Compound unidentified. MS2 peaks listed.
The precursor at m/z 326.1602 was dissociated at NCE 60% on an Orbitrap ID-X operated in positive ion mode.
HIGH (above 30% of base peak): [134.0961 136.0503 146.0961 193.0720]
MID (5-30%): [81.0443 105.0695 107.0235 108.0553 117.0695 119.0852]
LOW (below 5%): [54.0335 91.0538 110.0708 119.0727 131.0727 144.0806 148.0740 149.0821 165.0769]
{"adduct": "[M+H]+", "formula": "C17H19N5O2", "smiles": "Cn1c(=O)c2[nH]c(CN3CCc4ccccc4C3)nc2n(C)c1=O"}
